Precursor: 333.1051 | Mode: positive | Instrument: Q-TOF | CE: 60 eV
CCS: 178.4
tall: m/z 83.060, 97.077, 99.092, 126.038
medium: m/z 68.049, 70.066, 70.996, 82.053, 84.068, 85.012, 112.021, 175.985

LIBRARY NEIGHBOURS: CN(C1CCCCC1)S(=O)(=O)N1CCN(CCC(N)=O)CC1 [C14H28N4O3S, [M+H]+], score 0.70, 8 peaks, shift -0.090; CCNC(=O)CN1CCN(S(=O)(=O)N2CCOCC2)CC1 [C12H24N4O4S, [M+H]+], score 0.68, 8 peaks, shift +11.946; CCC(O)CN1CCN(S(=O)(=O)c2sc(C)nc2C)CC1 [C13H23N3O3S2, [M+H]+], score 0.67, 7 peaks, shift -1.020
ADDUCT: [M+H]+
FORMULA: C12H20N4O3S2
RDBE: 5
SMILES: CNC(=O)CN1CCN(S(=O)(=O)c2sc(C)nc2C)CC1
